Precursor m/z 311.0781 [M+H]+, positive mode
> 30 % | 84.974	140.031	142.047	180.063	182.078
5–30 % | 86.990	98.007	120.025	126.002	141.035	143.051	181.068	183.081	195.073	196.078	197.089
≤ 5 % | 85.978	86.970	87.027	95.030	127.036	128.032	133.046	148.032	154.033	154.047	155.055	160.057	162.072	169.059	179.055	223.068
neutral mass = 310.0700
candidate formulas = C13H18ClF2O2P (+2.3 ppm), C13H12F2N4OS (+2.7 ppm), C15H18O3S2 (+3.5 ppm), C11H18O8S (-4.6 ppm), C15H11ClN6 (-8.2 ppm); 64 CHNOPSFCl formulas within 10 ppm
formula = C13H12F2N4OS
rdbe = 9
groups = amide, aniline nitrogen, benzene ring, pyrrolidine, aryl fluoride
smiles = O=C(NC1CCN(c2c(F)cccc2F)C1)c1csnn1
instrument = Bruker timsTOF Pro 2
collision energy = 40 eV
ccs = 163.2
